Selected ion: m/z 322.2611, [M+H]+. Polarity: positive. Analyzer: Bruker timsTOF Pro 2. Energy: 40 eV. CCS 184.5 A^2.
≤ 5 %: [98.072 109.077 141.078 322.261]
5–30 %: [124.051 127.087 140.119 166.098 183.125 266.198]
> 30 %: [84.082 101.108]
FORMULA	C17H31N5O
RDBE	5
SMILES	CC(C)c1nn(C)cc1NC(=O)NC1CCN(C(C)(C)C)CC1
